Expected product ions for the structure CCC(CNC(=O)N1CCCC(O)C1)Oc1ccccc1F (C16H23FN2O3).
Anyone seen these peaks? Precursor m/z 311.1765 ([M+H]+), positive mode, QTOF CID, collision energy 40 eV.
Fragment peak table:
84.0813 999 | 128.0709 233 | 102.0918 150 | 85.0653 63 | 67.0548 46 | 110.0607 38 | 199.1446 37 | 82.0660 31 | 72.0815 22
Ion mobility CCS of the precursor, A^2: 171.0
